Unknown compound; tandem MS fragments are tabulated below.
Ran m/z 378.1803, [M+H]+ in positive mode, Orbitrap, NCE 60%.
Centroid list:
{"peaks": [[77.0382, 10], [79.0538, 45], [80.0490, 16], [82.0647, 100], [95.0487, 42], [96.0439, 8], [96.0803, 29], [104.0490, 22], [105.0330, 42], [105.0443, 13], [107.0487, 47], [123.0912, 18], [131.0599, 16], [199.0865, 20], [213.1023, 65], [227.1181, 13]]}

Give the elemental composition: C22H23N3O3
Annotated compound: 2-PHENOXY-1-{4-[(5-PHENYL-1,3,4-OXADIAZOL-2-YL)METHYL]PIPERIDIN-1-YL}ETHAN-1-ONE
In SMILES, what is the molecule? C1CN(C(=O)COc2ccccc2)CCC1Cc1nnc(-c2ccccc2)o1
